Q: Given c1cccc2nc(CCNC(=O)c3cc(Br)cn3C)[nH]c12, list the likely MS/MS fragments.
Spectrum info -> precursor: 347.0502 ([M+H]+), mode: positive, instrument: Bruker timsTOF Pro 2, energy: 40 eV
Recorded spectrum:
large (> 30 %) | 145.076	185.955
medium (5–30 %) | 188.082	157.960	132.069
small (≤ 5 %) | 92.050
